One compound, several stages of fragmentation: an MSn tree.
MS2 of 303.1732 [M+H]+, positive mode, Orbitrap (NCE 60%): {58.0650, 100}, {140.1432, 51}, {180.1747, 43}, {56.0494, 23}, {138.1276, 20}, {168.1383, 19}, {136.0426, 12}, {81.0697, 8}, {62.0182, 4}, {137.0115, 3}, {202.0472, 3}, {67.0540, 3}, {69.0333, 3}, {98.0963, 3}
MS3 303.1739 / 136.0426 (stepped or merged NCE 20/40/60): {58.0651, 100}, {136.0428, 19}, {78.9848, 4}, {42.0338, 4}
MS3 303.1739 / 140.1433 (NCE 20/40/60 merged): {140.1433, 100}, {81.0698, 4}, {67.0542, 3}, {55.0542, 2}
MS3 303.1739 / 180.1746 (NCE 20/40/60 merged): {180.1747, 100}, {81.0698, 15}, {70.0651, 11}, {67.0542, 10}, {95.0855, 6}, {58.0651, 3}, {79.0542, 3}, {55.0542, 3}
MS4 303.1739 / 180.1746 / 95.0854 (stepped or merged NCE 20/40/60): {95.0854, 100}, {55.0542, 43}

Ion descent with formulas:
C14H27N2O3S+, minus C10H17NO gives C4H10NO2S+
C14H27N2O3S+, minus C5H9NO3S gives C9H18N+
C14H27N2O3S+, minus C2H5NO3S gives C12H22N+, minus C5H11N gives C7H11+
1. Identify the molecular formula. C14H26N2O3S
2. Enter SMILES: CC(C)(NS(C)(=O)=O)C(=O)N1CCC2(CCCC2)CC1
